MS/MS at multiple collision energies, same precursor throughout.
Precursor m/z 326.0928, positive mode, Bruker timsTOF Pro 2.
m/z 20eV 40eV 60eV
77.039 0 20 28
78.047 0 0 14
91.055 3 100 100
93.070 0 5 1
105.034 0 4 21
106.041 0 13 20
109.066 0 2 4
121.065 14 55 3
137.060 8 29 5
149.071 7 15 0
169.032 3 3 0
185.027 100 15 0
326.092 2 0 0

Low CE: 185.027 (C8H9O3S+) most intense. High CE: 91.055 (C7H7+) most intense.
Adduct:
[M+H]+
Annotated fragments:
185.027 C8H9O3S+, 121.065 C8H9O+, 105.034 C7H5O+, 91.055 C7H7+, 78.047 C6H6+, 77.039 C6H5+
Q: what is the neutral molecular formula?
C12H15N5O4S
Proposed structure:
CNC(=O)c1nn[nH]c1NS(=O)(=O)c1ccc(OC)c(C)c1
Chemical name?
5-(4-methoxy-3-methylbenzenesulfonamido)-N-methyl-1H-1,2,3-triazole-4-carboxamide
